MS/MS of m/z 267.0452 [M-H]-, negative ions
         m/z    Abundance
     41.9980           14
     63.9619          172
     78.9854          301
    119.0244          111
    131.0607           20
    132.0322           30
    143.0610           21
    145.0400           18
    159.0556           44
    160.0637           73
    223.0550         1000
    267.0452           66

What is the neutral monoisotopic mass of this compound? 268.0518
Which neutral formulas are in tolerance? C11H12N2O4S (+2.6 ppm), C14H9ClN4 (+3.4 ppm), C9H14F2N2OS2 (+3.4 ppm); 20 CHNOPSFCl formulas within 5 ppm
What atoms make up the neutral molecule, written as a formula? C11H12N2O4S
State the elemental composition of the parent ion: C11H11N2O4S-
Fragmentation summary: 160.0637 C9H8N2O-; 159.0556 C9H7N2O-; 78.9854 CH3O2S-; 63.9619 O2S-
Structural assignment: c1nc(S(C)(=O)=O)ncc1C#CCCCC(=O)O
Instrument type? Orbitrap ID-X
Collision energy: NCE 15/20/60 merged
